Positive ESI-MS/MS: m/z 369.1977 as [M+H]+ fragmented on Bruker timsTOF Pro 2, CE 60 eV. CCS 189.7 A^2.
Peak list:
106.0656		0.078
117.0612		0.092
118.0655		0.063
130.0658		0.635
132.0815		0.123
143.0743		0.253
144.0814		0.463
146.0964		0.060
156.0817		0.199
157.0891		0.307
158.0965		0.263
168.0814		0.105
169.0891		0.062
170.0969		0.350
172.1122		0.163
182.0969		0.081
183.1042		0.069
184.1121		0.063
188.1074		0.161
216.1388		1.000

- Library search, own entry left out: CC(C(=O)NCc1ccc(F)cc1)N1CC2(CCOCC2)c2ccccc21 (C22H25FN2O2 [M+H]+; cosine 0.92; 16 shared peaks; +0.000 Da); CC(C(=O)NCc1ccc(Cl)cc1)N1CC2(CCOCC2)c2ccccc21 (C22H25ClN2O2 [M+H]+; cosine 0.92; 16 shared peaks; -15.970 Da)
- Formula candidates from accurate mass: C16H33ClN2O3S (+1.0 ppm), C22H25FN2O2 (+1.1 ppm), C12H26F2N8OS (-3.8 ppm), C15H30FN2O5P (+7.6 ppm), C12H29ClN8OS (+8.3 ppm); 55 CHNOPSFCl formulas within 10 ppm
- Top-ranked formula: C22H25FN2O2
- Annotated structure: CC(C(=O)NCc1ccccc1F)N1CC2(CCOCC2)c2ccccc21
